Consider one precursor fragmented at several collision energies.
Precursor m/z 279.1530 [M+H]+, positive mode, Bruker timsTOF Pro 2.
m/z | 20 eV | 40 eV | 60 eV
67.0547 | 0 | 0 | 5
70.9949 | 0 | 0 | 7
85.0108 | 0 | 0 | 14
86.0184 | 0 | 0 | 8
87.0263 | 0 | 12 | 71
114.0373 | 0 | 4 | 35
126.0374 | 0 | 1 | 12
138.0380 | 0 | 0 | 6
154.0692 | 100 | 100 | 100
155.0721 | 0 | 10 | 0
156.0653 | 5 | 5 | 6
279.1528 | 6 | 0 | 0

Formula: C15H22N2OS
Smiles: Cc1nc(C(C)(C)NC(=O)CC2C=CCC2)sc1C
Name: 2-(cyclopent-2-en-1-yl)-N-[2-(4,5-dimethyl-1,3-thiazol-2-yl)propan-2-yl]acetamide
